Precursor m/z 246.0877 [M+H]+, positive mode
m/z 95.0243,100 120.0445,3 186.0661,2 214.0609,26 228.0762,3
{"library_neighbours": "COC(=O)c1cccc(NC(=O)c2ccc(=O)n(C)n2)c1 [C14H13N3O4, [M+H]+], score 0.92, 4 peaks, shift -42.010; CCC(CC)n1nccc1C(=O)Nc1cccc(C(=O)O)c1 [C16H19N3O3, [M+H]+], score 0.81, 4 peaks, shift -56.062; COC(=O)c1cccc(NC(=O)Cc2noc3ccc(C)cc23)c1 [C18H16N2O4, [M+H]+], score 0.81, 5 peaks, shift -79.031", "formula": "C12H11N3O3", "fragments": "214.0609 C11H8N3O2+; 95.0243 C4H3N2O+", "neutral_losses": "CH4O (methanol) to 214.0609", "name": "methyl 3-(1H-pyrazole-3-amido)benzoate", "smiles": "COC(=O)c1cccc(NC(=O)c2cc[nH]n2)c1", "instrument": "Bruker timsTOF Pro 2", "collision_energy": "20 eV", "ccs": "156.0"}
